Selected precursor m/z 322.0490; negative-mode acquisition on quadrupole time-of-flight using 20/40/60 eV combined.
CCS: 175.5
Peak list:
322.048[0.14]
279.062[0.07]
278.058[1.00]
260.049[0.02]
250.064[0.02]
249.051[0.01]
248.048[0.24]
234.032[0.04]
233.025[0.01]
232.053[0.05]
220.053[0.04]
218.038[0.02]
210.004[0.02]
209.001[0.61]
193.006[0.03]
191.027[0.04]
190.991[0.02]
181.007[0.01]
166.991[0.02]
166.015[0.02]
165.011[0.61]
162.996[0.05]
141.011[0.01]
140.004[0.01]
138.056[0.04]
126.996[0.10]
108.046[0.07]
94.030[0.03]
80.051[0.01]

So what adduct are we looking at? [M-H]-. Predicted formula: C15H14ClNO5. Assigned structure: O=C(O)C1COCCN1C(=O)C1=Cc2cc(Cl)ccc2OC1. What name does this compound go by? 4-(6-chloro-2H-chromene-3-carbonyl)morpholine-3-carboxylic acid.
